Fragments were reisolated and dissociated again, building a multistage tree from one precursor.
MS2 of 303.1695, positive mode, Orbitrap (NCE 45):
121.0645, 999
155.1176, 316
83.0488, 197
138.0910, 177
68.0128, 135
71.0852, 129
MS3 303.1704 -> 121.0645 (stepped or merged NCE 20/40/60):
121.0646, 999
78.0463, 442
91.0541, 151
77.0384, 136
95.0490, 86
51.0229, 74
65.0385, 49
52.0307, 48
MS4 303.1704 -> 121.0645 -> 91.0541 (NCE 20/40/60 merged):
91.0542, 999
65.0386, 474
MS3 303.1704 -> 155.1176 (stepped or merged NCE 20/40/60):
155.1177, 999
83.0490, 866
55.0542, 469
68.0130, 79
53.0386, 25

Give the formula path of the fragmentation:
C17H23N2O3+ -(C9H14N2O2)-> C8H9O+ -(CH2O)-> C7H7+
C17H23N2O3+ -(C9H8O2)-> C8H15N2O+
Q: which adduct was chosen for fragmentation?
[M+H]+
Formula:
C17H22N2O3
SMILES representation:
O=C1C=C(NNC(=O)Cc2ccc(OC)cc2)CC(C)(C)C1
Give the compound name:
N'-(5,5-dimethyl-3-oxo-1-cyclohexen-1-yl)-2-(4-methoxyphenyl)acetohydrazide
